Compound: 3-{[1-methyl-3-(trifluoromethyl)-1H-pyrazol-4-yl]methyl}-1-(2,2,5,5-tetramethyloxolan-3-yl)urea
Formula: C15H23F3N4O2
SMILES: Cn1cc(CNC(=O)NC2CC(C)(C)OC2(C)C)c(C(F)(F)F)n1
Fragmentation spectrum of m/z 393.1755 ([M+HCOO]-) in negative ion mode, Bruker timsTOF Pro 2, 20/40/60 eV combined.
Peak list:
393.1728:86, 392.1618:7, 347.1696:100 (C15H22F3N4O2-), 204.0383:18, 199.0508:9, 171.0557:11, 161.0474:2, 149.0333:13 (C5H4F3N2-)
Collision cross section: 192.9
